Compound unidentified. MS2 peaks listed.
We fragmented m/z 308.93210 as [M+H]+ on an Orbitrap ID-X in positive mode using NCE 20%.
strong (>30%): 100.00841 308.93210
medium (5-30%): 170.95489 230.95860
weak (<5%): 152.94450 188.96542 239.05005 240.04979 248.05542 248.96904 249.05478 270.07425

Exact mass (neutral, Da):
307.9248
Which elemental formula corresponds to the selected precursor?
C9H7Cl2N2O2S2+
Which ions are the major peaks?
100.00841 C3H4N2S+
Formula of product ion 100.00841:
C3H4N2S+
Lost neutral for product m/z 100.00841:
C6H3Cl2O2S
Identify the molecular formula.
C9H6Cl2N2O2S2
How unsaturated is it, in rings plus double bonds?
7
Functional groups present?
sulfonamide; benzene ring; thiazole; aryl chloride
Please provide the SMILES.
O=S(=O)(Nc1nccs1)c1cc(Cl)ccc1Cl
